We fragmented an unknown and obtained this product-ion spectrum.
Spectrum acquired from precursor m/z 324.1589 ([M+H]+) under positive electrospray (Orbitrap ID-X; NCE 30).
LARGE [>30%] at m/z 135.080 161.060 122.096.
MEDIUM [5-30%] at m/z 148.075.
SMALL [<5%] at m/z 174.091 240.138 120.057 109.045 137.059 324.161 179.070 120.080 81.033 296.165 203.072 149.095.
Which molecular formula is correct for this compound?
C20H21NO3
Output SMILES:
COc1ccc(C2CC(=O)N(c3ccc(C)cc3C)C(=O)C2)cc1
